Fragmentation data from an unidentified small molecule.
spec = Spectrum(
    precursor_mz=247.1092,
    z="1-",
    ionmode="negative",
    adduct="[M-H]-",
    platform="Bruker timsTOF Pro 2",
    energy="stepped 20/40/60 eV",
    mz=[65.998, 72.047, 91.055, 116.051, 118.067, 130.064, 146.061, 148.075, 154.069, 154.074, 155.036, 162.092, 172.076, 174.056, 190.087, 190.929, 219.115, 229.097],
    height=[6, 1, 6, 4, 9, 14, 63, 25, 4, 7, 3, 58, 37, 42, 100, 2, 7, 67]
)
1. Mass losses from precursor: H2O (water) to 229.097
2. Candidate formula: C13H16N2O3
3. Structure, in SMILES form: c1cccc2c1C(NC(=O)CC(=O)NC)C(O)C2
4. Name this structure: N'-[(1R,2S)-2-hydroxy-2,3-dihydro-1H-inden-1-yl]-N-methylpropanediamide
